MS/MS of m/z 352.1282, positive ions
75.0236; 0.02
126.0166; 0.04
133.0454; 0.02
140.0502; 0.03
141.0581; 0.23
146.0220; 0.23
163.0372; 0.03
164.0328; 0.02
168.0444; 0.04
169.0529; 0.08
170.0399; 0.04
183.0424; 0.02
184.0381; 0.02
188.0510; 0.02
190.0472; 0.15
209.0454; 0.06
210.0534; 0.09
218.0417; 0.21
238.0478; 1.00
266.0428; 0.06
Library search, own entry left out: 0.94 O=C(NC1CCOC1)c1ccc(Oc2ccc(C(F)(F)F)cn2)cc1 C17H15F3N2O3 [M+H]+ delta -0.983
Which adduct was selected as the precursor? [M+H]+
Candidate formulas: C9H21ClF3N7S (-3.0 ppm), C17H16F3N3O2 (+4.2 ppm), C12H17N9O2S (-4.8 ppm), C13H19F2N3O6 (-9.3 ppm), C9H24Cl2FN7S (+9.8 ppm); 79 CHNOPSFCl formulas within 10 ppm
Based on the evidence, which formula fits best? C17H16F3N3O2
Label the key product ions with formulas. 266.0428 C13H7F3NO2+; 238.0478 C12H7F3NO+; 218.0417 C12H6F2NO+; 210.0534 C11H7F3N+; 209.0454 C11H6F3N+; 168.0444 C11H6NO+; 146.0220 C6H3F3N+
Index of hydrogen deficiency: 10
Putative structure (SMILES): NC1CCN(C(=O)c2ccc(Oc3ccc(C(F)(F)F)cn3)cc2)C1
MS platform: Bruker timsTOF Pro 2
Collision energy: 60 eV
